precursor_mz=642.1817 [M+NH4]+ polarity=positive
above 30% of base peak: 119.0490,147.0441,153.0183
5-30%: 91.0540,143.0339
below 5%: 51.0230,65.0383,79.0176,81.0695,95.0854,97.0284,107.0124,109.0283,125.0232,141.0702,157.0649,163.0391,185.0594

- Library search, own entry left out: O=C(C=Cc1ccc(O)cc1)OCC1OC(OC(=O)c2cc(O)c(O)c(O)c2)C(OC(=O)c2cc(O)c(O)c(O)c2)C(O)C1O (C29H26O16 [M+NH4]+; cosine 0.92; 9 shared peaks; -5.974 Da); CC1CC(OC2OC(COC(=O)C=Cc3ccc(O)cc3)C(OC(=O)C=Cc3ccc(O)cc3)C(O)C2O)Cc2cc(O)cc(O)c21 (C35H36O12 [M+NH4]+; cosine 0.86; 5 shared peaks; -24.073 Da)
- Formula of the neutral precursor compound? C31H28O14
- Substructure-indicative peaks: 147.0441 = coumaroyl acylium; 91.0540 = benzyl/tropylium
- What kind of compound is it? Tannins
- Top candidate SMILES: O=C(C=Cc1ccc(O)cc1)OCC1OC(OC(=O)c2cc(O)c(O)c(O)c2)C(OC(=O)C=Cc2ccc(O)cc2)C(O)C1O
- Instrument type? Orbitrap ID-X
- Which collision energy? NCE 60%
